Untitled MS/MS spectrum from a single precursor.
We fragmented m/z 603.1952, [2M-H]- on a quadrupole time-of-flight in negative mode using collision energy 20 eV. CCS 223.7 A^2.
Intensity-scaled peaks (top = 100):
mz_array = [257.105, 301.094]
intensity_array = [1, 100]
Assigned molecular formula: C14H14N4O4. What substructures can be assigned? carboxylic acid, amide, benzene ring, morpholine. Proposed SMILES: O=C(c1cccc(-c2ncn[nH]2)c1)N1CCOCC1C(=O)O.
